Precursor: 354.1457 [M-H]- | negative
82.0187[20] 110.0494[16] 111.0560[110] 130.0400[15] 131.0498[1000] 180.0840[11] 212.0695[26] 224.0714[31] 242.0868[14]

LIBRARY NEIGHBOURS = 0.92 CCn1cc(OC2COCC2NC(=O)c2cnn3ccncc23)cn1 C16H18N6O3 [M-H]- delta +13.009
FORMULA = C19H21N3O4
FRAGMENTS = 224.0714 C14H10NO2-, 131.0498 C9H7O-, 111.0560 C5H7N2O-
RDBE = 11
SMILES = c1(OC2COCC2NC(=O)c2c(C)oc3ccccc23)cnn(CC)c1
INSTRUMENT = Bruker timsTOF Pro 2
COLLISION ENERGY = 40 eV
CCS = 180.4
